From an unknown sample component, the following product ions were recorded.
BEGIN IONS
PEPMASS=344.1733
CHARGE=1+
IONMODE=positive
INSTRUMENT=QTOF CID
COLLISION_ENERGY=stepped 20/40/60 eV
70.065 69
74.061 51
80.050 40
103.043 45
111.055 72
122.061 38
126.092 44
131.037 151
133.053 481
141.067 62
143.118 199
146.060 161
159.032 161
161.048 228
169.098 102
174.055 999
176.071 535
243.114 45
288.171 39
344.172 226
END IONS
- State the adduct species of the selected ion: [M+H]+
- Formula: C17H21N5O3
- Structure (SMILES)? COc1ccc(-n2cc(C(=O)N3CCC4(CNCCO4)C3)nn2)cc1
